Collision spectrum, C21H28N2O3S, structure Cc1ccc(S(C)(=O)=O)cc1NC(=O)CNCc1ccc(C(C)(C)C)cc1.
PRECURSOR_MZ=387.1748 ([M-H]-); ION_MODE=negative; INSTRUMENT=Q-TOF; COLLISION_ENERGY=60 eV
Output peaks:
ProductMz  Height  label
78.986  11  CH3O2S-
105.059  100  C7H7N-
106.069  3
132.046  8  C8H6NO-
169.020  98  C7H7NO2S-
184.044  52  C8H10NO2S-
224.037  4
